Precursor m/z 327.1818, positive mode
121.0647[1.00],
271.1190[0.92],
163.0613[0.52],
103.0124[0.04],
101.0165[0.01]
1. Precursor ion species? [M+H]+
2. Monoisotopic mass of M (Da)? 326.1743
3. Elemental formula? C18H22N4O2
4. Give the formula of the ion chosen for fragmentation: C18H23N4O2+
5. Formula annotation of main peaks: 271.1190 C14H15N4O2+; 163.0613 C7H7N4O+; 121.0647 C8H9O+
6. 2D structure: COc1cccc(Cn2nc(C)c3cnn(C(C)(C)C)c3c2=O)c1
7. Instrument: Orbitrap ID-X
8. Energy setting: 30% (normalized)
